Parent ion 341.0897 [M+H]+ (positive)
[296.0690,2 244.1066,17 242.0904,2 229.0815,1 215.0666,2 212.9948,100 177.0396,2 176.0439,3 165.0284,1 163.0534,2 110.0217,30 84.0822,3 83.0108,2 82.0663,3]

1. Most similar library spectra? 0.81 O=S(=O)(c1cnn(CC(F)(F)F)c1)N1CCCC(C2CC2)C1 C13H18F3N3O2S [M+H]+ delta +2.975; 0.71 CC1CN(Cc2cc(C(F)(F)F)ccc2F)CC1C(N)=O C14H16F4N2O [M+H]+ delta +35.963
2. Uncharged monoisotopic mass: 340.0817
3. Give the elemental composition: C11H15F3N4O3S
4. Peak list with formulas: 212.9948 C5H4F3N2O2S+; 84.0822 C5H10N+; 82.0663 C5H8N+
5. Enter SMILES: CC1CN(S(=O)(=O)c2cnn(CC(F)(F)F)c2)CC1C(N)=O
6. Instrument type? Bruker timsTOF Pro 2
7. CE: 40 eV
8. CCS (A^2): 251.0
